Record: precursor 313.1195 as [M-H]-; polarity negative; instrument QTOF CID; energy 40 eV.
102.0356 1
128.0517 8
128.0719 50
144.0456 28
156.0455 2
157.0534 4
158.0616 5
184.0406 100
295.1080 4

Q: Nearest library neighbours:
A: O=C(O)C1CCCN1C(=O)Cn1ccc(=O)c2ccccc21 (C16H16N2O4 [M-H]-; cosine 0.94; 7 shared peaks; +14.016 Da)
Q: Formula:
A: C17H18N2O4
Q: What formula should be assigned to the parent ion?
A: C17H17N2O4-
Q: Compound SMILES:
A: O=C(O)C1CCCCN1C(=O)Cn1ccc(=O)c2ccccc21
Q: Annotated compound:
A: 1-[2-(4-oxo-1,4-dihydroquinolin-1-yl)acetyl]piperidine-2-carboxylic acid
